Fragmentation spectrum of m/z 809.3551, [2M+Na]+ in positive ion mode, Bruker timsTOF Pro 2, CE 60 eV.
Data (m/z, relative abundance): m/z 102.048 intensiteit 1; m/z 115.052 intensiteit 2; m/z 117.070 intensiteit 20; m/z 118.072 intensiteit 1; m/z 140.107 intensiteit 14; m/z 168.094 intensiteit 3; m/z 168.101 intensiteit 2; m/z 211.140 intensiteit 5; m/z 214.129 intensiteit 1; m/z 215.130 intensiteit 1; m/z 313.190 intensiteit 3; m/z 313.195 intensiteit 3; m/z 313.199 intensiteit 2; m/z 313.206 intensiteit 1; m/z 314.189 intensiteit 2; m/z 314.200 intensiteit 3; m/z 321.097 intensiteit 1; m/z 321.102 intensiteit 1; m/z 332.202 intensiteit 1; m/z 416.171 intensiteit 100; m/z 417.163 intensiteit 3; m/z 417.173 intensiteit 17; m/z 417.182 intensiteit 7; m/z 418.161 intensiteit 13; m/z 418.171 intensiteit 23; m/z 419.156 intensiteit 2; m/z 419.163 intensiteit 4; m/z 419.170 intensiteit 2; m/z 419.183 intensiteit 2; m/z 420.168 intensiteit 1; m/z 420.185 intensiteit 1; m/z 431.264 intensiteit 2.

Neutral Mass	393.1819
Formula	C20H28ClN3O3
Groups	amide; lactam; benzene ring; aryl chloride
Smiles	CCN(CC)C(=O)c1ccc(NC(=O)C(C(C)C)N2CCCC2=O)cc1Cl
